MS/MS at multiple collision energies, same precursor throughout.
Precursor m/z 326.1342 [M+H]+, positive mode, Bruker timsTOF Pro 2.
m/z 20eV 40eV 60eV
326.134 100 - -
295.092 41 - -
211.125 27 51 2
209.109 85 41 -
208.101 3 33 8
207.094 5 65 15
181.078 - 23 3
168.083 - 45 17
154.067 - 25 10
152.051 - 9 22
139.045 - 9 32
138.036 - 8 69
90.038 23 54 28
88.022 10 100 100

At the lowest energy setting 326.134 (C15H21FN3O2S+) is the base peak; at the highest, 88.022 (C3H6NS+) is.
{"fragments": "295.092 C14H16FN2O2S+, 211.125 C11H16FN2O+, 209.109 C11H14FN2O+, 208.101 C11H13FN2O+, 207.094 C11H12FN2O+, 168.083 C9H11FNO+, 154.067 C8H9FNO+, 152.051 C8H7FNO+", "formula": "C15H20FN3O2S", "smiles": "COc1cc(F)ccc1N1CCN(C(=O)C2CSCN2)CC1"}
